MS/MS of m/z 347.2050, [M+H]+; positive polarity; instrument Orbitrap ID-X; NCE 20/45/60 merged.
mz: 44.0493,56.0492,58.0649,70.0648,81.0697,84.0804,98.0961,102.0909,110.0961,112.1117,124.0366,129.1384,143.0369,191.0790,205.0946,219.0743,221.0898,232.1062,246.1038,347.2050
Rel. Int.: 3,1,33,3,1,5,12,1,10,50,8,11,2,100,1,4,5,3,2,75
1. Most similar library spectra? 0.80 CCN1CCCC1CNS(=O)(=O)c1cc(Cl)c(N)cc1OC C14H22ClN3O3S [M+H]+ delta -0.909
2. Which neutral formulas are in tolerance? C16H25F3N4O (-0.9 ppm), C13H26N6O5 (+3.6 ppm), C17H30O7 (-4.1 ppm), C13H26F4N4O2 (-4.2 ppm), C11H28F2N6O2S (+4.3 ppm); 15 CHNOPSFCl formulas within 5 ppm
3. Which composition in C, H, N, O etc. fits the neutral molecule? C16H25F3N4O
4. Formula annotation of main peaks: 221.0898 C9H12F3N2O+; 191.0790 C8H10F3N2+; 129.1384 C7H17N2+; 112.1117 C7H14N+; 110.0961 C7H12N+; 98.0961 C6H12N+; 84.0804 C5H10N+; 58.0649 C3H8N+
5. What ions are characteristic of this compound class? 84.0804 = tetrahydropyridinium (piperidine type)
6. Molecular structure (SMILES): Cc1nn(CC(F)(F)F)c(C)c1CC(=O)NCC1CCCN(C)C1
